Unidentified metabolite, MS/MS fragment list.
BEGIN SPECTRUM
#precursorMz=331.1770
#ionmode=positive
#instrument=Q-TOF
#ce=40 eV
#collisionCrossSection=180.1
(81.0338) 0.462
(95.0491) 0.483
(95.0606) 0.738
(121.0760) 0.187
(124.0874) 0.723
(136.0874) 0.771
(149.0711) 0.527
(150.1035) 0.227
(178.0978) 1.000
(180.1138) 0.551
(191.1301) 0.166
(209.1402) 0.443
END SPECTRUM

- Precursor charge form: [M+H]+
- m/z 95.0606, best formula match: C5H7N2+
- Which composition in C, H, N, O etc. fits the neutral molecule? C17H22N4O3
- Unsaturation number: 9
- Molecular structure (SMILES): CNC(=O)C1CN(C(=O)CCc2ccoc2)CC1c1cnn(C)c1
